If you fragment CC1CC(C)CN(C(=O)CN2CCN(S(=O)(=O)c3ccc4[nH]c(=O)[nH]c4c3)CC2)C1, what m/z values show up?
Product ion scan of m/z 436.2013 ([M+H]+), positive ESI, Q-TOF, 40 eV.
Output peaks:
[97.0762,13] (C5H9N2+)
[99.0918,3] (C5H11N2+)
[147.0555,9]
[197.0017,2] (C7H5N2O3S+)
[295.0863,100]
[297.0839,7]
Ion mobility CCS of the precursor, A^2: 216.9
